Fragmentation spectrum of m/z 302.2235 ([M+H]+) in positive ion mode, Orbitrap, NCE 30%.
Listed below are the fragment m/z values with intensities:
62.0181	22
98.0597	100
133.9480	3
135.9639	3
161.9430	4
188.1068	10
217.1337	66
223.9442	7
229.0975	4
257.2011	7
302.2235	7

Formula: C18H27N3O
Groups: amide; tertiary amine; benzene ring; piperidine
Smiles: NC(=O)C1(N2CCCCC2)CCN(Cc2ccccc2)CC1
